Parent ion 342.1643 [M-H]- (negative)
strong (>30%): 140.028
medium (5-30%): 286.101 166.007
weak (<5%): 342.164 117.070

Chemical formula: C19H25N3OS
Total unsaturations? 9
Q: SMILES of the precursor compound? CCC(C(=O)Nc1c2c(nn1C(C)(C)C)CSC2)c1ccccc1
Instrument: Orbitrap ID-X
CE: 60% (normalized)
